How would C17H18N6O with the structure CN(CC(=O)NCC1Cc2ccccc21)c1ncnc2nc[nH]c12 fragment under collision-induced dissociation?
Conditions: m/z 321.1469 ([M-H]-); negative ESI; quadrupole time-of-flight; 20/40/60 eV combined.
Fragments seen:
mz,intensity
188.058,100
321.148,72
160.063,65
118.029,47
173.035,41
117.021,28
145.040,15
105.072,9
132.082,8
144.032,7
148.062,6
133.052,4
133.039,4
162.078,3
Collision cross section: 173.1
